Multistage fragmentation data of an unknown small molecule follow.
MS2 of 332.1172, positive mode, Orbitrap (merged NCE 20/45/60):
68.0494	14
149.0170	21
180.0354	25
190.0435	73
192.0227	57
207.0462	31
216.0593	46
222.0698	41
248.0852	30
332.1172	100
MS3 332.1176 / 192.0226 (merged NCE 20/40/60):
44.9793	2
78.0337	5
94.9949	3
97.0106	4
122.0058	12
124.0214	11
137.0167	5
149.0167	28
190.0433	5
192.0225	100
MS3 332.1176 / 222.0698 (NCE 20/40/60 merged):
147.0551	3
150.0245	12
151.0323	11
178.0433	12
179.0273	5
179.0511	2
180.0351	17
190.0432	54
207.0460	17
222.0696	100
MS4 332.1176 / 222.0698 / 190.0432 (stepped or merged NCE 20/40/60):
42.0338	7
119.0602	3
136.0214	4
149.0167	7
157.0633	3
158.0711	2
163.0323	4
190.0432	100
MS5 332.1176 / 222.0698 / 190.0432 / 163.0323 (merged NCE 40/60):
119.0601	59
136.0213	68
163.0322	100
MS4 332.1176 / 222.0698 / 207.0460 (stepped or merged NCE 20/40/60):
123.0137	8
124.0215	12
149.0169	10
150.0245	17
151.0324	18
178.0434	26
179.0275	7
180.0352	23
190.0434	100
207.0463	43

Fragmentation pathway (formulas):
C15H18N5O2S+, minus C5H6N2O gives C10H12N3OS+, minus CH4O gives C9H8N3S+, minus CHN gives C8H7N2S+
C15H18N5O2S+, minus C5H6N2O gives C10H12N3OS+, minus CH3 gives C9H9N3OS+
adduct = [M+H]+
formula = C15H17N5O2S
smiles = COC1CC(c2nnc(C)o2)N(c2ncnc3sc(C)cc23)C1
